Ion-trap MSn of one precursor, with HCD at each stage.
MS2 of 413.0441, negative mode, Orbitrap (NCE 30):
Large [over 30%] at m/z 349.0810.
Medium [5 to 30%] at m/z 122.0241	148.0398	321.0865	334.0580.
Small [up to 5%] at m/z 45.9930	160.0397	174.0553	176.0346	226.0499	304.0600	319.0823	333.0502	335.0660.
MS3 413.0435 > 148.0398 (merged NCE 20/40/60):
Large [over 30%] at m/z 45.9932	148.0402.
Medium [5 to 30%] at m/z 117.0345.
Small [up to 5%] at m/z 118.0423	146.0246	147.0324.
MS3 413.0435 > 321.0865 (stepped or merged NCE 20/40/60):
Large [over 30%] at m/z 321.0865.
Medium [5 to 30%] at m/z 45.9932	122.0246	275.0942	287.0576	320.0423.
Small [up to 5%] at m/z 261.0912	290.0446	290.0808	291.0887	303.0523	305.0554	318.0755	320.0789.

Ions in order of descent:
C19H13N2O7S- -(C11H7NO5S)-> C8H6NO2-
C19H13N2O7S- -(CO3S)-> C18H13N2O4-
By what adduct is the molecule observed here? [M-H]-. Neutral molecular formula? C19H14N2O7S. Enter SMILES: O=C1C(=Cc2ccc([N+](=O)[O-])cc2)CS(=O)(=O)CC1=Cc1ccc([N+](=O)[O-])cc1.
